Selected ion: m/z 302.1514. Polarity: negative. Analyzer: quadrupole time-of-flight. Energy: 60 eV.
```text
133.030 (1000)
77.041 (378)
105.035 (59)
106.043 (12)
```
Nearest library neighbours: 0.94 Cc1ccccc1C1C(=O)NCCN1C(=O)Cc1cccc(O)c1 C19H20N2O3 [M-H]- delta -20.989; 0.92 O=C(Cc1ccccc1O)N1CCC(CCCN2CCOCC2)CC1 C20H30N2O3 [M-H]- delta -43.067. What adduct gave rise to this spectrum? [M-H]-. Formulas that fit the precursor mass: C16H21N3O3 (+1.3 ppm), C14H23F2N3S (+2.0 ppm), C13H22FN3O4 (-2.5 ppm), C10H23F2N3O5 (-6.3 ppm), C16H21F4N (-7.7 ppm); 20 CHNOPSFCl formulas within 10 ppm. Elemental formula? C16H21N3O3. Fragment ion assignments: 133.030 C8H5O2-; 105.035 C7H5O-; 77.041 C6H5-. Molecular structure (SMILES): O=C(Cc1ccccc1O)N1CCC(N2CCNC2=O)CC1.
